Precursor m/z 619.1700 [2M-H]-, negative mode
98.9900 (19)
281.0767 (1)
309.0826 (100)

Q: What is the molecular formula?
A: C16H14N4OS
Q: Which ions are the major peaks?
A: 309.0826 C16H13N4OS-
Q: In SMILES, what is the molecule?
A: O=C(Nc1ccccc1)c1ccc(CSc2nnc[nH]2)cc1
Q: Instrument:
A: Bruker timsTOF Pro 2
Q: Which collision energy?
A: 40 eV
Q: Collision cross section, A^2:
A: 233.8
